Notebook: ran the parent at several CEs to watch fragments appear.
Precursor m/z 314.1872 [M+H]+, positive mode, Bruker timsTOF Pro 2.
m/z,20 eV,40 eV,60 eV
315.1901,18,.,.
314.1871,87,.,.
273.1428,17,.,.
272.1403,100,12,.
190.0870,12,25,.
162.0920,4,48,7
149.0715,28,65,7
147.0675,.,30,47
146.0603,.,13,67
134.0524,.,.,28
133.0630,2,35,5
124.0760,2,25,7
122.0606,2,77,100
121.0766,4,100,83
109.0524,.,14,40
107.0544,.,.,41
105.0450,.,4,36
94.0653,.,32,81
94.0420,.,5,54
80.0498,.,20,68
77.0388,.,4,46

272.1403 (C15H18N3O2+) rules the low-energy spectrum, and 122.0606 (C7H8NO+) rules the high-energy one.
- Annotate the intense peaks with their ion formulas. 272.1403 C15H18N3O2+, 190.0870 C11H12NO2+, 162.0920 C10H12NO+, 149.0715 C8H9N2O+, 147.0675 C9H9NO+, 146.0603 C9H8NO+, 124.0760 C7H10NO+, 122.0606 C7H8NO+
- Suggest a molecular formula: C18H23N3O2
- Structural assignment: CC(C)Oc1ccc(N(C)C(=O)C2CC2c2cnn(C)c2)cc1
